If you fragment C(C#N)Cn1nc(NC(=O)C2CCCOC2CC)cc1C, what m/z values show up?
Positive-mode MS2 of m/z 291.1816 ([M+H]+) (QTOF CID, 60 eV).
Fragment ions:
strong (>30%): 67.054 [C5H7+] 81.045 [C4H5N2+] 95.086 [C7H11+] 98.071 [C4H8N3+] 110.071 [C5H8N3+] 124.051 [C5H6N3O+] 134.071 [C7H8N3+]
medium (5-30%): 71.049 [C4H7O+] 93.070 [C7H9+] 96.056 [C4H6N3+] 108.056 [C5H6N3+] 187.098 [C10H11N4+]
Collision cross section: 171.9
